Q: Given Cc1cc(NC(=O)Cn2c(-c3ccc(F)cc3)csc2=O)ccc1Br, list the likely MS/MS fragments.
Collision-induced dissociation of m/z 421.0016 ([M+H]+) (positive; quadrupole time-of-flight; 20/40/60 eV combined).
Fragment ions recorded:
mz_values = np.array([109.0462,153.0178,180.0289,208.0234,236.0089,236.0175])
intensity_values = np.array([0.08,0.09,1.00,0.52,0.09,0.30])
